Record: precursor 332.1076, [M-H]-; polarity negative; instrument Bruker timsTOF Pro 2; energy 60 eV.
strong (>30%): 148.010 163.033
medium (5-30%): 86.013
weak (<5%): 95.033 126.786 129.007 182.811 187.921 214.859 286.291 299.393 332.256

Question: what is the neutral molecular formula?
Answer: C16H19N3O3S
Question: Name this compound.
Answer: 4-[1-methyl-3-(thiophen-2-yl)-1H-pyrazole-4-amido]cyclohexane-1-carboxylic acid
Question: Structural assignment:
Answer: C1(C(=O)O)CCC(NC(=O)c2cn(C)nc2-c2cccs2)CC1
